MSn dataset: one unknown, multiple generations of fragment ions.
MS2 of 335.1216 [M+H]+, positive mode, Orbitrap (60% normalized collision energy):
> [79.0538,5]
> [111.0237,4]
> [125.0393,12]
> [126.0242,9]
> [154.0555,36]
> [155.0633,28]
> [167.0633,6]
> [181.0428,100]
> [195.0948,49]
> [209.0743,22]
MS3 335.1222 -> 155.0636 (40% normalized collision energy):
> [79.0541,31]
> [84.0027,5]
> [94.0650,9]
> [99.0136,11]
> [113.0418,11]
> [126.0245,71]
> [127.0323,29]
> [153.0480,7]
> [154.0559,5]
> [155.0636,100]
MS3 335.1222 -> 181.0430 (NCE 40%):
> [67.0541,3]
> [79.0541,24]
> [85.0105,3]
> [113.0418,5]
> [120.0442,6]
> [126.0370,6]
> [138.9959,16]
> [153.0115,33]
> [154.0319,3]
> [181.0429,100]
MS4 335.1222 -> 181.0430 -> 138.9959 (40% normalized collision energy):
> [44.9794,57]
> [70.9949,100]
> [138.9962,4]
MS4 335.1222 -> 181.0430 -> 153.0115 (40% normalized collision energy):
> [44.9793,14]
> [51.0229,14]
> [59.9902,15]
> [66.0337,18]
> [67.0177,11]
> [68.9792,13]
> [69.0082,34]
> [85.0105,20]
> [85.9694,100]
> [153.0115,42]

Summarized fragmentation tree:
C17H20FN2O2S+ -(C10H9FO2)-> C7H11N2S+
C17H20FN2O2S+ -(C9H11FO)-> C8H9N2OS+ -(C3H6)-> C5H3N2OS+
C17H20FN2O2S+ -(C9H11FO)-> C8H9N2OS+ -(C2H4)-> C6H5N2OS+
formula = C17H19FN2O2S
smiles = CCC(Oc1ccc(F)cc1)C(=O)Nc1nc2c(s1)CCCC2
